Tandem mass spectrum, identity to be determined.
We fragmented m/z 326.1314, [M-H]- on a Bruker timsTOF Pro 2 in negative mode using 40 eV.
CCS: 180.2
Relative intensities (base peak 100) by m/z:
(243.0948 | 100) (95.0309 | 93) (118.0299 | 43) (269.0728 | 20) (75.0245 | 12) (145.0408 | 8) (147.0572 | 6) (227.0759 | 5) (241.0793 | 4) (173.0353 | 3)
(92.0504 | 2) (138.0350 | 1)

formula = C18H18FN3O2
smiles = O=C(NCc1cccc(NC(=O)c2cccc(F)c2)c1)NC1CC1
name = N-(3-{[(cyclopropylcarbamoyl)amino]methyl}phenyl)-3-fluorobenzamide
